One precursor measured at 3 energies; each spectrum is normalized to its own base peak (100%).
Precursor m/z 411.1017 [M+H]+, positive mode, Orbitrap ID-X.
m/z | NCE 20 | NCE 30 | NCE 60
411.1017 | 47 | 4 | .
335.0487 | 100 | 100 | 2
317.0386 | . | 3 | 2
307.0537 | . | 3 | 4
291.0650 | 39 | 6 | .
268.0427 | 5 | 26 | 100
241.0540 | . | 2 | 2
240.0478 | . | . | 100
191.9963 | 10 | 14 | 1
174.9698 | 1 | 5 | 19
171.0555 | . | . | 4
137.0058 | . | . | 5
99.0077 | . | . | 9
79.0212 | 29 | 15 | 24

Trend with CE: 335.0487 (C18H11N2O3S+) dominant early, 240.0478 (C14H10NOS+) dominant late.
Q: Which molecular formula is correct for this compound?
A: C21H18N2O5S
Q: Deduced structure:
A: COCCOC(=O)C1=C(N)Oc2c(c(=O)sc3ccccc23)C1c1cccnc1
